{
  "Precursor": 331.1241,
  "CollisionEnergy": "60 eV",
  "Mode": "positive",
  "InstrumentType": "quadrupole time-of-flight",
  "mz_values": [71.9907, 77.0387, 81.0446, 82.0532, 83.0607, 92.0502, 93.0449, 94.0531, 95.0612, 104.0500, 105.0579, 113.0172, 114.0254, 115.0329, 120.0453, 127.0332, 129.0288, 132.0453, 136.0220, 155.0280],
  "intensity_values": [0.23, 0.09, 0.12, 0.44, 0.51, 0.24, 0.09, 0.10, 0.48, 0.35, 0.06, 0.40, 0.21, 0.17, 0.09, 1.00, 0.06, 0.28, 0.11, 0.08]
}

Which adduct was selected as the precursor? [M+H]+. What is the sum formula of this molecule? C16H18N4O2S. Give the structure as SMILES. Cn1ccnc1SCC(=O)Nc1cccc(C(=O)NC2CC2)c1.
